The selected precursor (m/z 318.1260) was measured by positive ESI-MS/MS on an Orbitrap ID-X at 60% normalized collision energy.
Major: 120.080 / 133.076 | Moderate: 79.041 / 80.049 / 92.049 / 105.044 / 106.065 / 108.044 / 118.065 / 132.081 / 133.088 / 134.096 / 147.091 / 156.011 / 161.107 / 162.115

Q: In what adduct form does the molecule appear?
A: [M+H]+
Q: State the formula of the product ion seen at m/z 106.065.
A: C7H8N+
Q: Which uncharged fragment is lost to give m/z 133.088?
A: C7H9N2O2S
Q: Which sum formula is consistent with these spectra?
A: C16H19N3O2S
Q: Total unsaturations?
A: 9
Q: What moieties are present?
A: aniline nitrogen, sulfonamide, benzene ring, pyridine, piperidine
Q: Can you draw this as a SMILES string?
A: c1(S(=O)(=O)N2CCCCC2c2cccnc2)ccc(N)cc1
